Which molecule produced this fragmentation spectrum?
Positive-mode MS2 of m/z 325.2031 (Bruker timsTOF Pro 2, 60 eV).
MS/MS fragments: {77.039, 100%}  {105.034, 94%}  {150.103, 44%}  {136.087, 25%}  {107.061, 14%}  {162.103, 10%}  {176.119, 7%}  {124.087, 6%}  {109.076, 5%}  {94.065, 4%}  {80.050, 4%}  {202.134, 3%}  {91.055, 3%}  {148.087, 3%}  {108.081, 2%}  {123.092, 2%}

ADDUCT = [M+H]+
NEUTRAL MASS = 324.1950
PRECURSOR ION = C19H25N4O+
FRAGMENTS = 150.103 C8H12N3+; 105.034 C7H5O+; 77.039 C6H5+
DIAGNOSTIC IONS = 105.034 = benzoyl, 77.039 = phenyl
FORMULA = C19H24N4O
RDBE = 10
GROUPS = amide, aniline nitrogen, benzene ring, piperidine, pyrimidine
SMILES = Cc1cnc(N2CCCC(CNC(=O)c3ccccc3)C2)nc1C
